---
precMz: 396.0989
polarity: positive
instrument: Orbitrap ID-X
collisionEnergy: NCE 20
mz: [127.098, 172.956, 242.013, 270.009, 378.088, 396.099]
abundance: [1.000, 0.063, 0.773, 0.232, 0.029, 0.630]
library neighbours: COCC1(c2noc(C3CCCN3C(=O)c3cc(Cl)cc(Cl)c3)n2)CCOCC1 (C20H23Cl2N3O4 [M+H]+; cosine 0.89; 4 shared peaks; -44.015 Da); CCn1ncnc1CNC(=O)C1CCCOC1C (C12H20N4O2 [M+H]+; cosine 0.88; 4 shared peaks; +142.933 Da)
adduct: [M+H]+
formula: C17H19Cl2N5O2
fragments: 270.009 C12H10Cl2NO2+, 242.013 C11H10Cl2NO+, 172.956 C7H3Cl2O+, 127.098 C5H11N4+
smiles: Cn1c(C)nnc1CNC(=O)C1CCCN1C(=O)c1cc(Cl)ccc1Cl
